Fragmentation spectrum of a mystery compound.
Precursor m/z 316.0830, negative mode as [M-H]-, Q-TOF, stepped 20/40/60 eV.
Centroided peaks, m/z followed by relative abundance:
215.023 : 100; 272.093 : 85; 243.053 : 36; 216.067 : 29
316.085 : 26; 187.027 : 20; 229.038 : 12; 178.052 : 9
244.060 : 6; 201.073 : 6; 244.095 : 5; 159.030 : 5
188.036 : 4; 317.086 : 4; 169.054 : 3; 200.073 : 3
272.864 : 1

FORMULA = C16H15NO6
SMILES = Cc1oc(CNC(=O)c2ccc3c(c2)OCCO3)cc1C(=O)O
